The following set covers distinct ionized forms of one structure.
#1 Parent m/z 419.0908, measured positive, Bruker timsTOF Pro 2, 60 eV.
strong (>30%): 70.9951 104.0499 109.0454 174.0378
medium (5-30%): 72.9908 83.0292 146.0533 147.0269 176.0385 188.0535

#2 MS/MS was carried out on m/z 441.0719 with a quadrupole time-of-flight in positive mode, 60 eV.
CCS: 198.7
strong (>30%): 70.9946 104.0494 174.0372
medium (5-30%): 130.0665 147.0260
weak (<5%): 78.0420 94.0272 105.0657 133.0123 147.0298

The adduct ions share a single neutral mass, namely 418.0835 from 419.0908 as [M+H]+, 418.0827 from 441.0719 as [M+Na]+.
formula	C20H19FN2O3S2
fragments	from the [M+H]+ precursor, 188.0535 C8H11FNOS+; 109.0454 C7H6F+; 104.0499 C7H6N+
smiles	CN(Cc1ccccc1F)C(=O)CS(=O)(=O)Cc1csc(-c2ccccc2)n1
name	N-[(2-fluorophenyl)methyl]-N-methyl-2-[(2-phenyl-1,3-thiazol-4-yl)methanesulfonyl]acetamide
